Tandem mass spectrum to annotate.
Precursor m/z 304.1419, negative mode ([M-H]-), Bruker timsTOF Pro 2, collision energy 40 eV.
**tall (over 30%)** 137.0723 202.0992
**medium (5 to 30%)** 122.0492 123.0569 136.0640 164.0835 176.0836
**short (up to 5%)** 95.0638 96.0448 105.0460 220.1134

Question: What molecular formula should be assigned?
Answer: C14H19N5O3
Question: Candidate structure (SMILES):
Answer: CCc1cc(O)nc(CN2CC(O)CC2c2nc(C)no2)n1
